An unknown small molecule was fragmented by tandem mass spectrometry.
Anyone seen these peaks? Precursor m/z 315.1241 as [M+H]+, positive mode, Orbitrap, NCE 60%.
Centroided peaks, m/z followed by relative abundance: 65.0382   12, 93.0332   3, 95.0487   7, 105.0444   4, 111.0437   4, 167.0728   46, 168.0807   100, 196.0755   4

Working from [M+H]+: M = 315.1241 - 1.0073 = 314.1168 Da.
Tolerance 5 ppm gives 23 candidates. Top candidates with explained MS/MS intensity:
C19H14N4O +0.2 ppm, 97%
C9H12F2N10O +1.5 ppm, 97%
C11H18N6O3S +2.3 ppm, 100%
C16H15FN4O2 -3.4 ppm, 100%
Candidate C19H14N4O preferred (+0.2 ppm, RDBE 15); candidates such as C11H18N6O3S achieve the same coverage only with more heteroatom kinds.
Peak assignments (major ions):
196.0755 C13H10NO+, loss of C6H5N3
168.0807 C12H10N+, loss of C7H5N3O
167.0728 C12H9N+, loss of C7H6N3O
The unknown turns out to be N,N-diphenylbenzotriazole-1-carboxamide; its formula is C19H14N4O and its SMILES is O=C(N(c1ccccc1)c1ccccc1)n1nnc2ccccc21.
